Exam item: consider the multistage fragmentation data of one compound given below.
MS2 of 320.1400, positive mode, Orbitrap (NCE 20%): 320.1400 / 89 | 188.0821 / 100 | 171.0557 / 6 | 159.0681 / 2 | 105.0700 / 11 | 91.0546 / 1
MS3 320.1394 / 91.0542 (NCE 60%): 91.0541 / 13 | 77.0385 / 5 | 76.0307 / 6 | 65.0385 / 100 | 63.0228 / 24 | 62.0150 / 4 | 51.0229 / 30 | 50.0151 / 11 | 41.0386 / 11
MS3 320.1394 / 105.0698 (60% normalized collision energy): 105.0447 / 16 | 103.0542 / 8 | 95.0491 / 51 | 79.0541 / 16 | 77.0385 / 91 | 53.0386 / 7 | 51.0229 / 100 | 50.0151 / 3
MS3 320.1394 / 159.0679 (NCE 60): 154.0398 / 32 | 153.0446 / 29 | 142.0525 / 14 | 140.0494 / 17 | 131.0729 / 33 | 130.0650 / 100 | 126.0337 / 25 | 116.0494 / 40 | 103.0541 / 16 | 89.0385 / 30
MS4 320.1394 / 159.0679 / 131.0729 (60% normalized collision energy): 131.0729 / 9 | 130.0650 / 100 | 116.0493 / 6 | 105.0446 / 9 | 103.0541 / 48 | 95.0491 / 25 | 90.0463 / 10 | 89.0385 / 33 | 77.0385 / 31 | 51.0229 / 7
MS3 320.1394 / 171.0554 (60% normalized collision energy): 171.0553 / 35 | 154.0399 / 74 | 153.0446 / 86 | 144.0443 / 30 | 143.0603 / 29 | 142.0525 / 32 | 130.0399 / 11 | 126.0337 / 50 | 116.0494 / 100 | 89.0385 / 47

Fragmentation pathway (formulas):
C19H18N3O2+, minus C12H11N3O2 gives C7H7+
C19H18N3O2+, minus C11H9N3O2 gives C8H9+
C19H18N3O2+, minus C9H9N2O gives C10H9NO+, minus CO gives C9H9N+
C19H18N3O2+, minus C9H11NO gives C10H7N2O+
Adduct: [M+H]+
Formula: C19H17N3O2
Smiles: O=C(CCc1ccccc1)NN=Cc1ccc2cccc(O)c2n1
